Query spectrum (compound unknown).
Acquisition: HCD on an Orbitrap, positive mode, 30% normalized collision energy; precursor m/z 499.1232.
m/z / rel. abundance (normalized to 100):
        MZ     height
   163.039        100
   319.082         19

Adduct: [M+H-H2O]+
Formula: C25H24O12
Smiles: O(C(=O)C=Cc1ccc(O)c(O)c1)C1CC(O)(C(=O)O)CC(OC(=O)C=Cc2ccc(O)c(O)c2)C1O
Name: Dicaffeoylquinic acid
Main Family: Asteraceae
